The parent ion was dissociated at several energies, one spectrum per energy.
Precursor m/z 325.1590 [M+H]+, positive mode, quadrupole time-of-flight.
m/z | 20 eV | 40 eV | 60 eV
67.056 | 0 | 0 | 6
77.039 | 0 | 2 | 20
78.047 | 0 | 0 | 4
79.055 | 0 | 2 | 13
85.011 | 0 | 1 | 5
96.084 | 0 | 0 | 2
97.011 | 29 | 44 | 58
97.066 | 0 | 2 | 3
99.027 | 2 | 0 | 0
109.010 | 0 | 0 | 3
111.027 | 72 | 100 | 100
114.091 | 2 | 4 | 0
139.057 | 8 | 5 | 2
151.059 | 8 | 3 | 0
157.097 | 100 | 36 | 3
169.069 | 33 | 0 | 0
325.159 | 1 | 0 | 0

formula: C16H24N2O3S
smiles: CC(C)(CO)C(NC(=O)NC1CC2CCC1O2)c1cccs1
